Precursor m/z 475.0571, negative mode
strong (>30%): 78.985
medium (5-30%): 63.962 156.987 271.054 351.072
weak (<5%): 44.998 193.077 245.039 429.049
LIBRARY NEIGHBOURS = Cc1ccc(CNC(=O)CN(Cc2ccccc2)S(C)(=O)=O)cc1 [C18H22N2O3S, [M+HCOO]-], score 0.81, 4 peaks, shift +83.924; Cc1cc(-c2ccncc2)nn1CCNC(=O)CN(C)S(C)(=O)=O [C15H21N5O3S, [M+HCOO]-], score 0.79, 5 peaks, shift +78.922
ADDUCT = [M+HCOO]-
CANDIDATE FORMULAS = C18H20ClFN2O3S2 (+0.2 ppm), C12H17Cl2F5N4O3 (-2.1 ppm), C12H21F3O9S2 (+2.3 ppm); 174 CHNOPSFCl formulas within 5 ppm
FORMULA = C18H20ClFN2O3S2
SMILES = CS(=O)(=O)N(CC(=O)NCCSCc1cccc(Cl)c1)c1ccc(F)cc1
INSTRUMENT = Orbitrap ID-X
COLLISION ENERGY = NCE 20
